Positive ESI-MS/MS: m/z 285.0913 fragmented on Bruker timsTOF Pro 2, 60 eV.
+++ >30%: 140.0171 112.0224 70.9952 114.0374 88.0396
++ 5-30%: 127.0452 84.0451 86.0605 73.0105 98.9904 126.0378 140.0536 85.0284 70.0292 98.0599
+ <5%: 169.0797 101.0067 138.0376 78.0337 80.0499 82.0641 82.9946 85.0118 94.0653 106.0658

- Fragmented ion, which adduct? [M+H]+
- Exact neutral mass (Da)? 284.0831
- Proposed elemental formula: C12H16N2O4S
- What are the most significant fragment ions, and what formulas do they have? 140.0171 C6H6NOS+, 114.0374 C5H8NS+, 112.0224 C5H6NS+, 88.0396 C3H6NO2+, 84.0451 C4H6NO+
- Inferred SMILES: Cc1nc(C)c(C(=O)N2CCOC(CC(=O)O)C2)s1
